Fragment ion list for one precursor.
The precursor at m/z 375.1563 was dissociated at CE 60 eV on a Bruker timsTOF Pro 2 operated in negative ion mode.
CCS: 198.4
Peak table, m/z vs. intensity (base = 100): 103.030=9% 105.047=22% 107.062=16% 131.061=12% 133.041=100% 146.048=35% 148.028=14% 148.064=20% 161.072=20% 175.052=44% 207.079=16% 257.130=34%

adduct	[M-H]-
precursor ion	C19H23N2O6-
formula	C19H24N2O6
rdbe	9
smiles	COc1cc(NC(=O)CC2(C(=O)O)CCCCC2)ccc1N1CCOC1=O
